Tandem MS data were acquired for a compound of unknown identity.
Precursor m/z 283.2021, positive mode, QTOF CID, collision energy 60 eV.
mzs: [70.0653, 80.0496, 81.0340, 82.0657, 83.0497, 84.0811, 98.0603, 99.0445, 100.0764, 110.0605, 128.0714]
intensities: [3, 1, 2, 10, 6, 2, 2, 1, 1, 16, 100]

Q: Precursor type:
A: [M+H]+
Q: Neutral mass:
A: 282.1943
Q: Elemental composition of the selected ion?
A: C15H27N2O3+
Q: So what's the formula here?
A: C15H26N2O3
Q: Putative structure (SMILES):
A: CC1CCC(N(C)C(=O)CN2CCC(C(=O)O)C2)CC1
